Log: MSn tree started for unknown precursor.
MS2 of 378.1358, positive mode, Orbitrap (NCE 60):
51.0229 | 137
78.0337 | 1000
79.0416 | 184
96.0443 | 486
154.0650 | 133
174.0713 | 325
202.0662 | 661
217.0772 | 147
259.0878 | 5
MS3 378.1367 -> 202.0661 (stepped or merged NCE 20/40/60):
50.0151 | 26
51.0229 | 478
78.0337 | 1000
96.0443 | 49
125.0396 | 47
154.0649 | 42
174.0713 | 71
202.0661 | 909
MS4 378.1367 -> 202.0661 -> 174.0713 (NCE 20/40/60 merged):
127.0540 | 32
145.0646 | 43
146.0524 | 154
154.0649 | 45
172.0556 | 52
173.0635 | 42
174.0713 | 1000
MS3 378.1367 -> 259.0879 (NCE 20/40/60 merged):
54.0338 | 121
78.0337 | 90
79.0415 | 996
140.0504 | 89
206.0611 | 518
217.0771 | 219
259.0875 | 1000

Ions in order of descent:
C20H17FN5O2+ -(C8H8N4O)-> C12H9FNO+ -(CO)-> C11H9FN+
C20H17FN5O2+ -(C6H5N3)-> C14H12FN2O2+
Q: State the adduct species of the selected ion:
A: [M+H]+
Q: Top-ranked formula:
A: C20H16FN5O2
Q: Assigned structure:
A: c1c(CNC(=O)Cn2nnc3ccccc32)ccc(Oc2cccnc2)c1F
